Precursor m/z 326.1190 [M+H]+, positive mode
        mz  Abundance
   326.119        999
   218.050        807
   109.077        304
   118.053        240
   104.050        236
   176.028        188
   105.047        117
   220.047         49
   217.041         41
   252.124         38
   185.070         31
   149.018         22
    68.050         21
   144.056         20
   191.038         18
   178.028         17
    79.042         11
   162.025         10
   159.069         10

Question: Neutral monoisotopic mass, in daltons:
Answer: 325.1110
Question: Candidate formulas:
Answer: C15H15N7S (+2.3 ppm), C14H16F5NO2 (+4.9 ppm), C13H21ClFNO5 (+7.7 ppm), C12H19N7S2 (-8.0 ppm), C10H19F4NO6 (-9.6 ppm); 53 CHNOPSFCl formulas within 10 ppm
Question: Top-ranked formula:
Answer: C15H15N7S
Question: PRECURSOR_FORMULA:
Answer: C15H16N7S+
Question: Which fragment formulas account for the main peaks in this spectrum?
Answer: 218.050 C9H8N5S+, 217.041 C9H7N5S+, 109.077 C6H9N2+
Question: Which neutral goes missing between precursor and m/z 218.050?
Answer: C6H8N2
Question: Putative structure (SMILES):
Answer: Cn1cc(CNc2nn3cc(-c4cccnc4)nc3s2)c(C)n1
Question: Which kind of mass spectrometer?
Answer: Bruker timsTOF Pro 2
Question: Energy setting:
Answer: stepped 20/40/60 eV
Question: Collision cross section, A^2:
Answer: 186.6
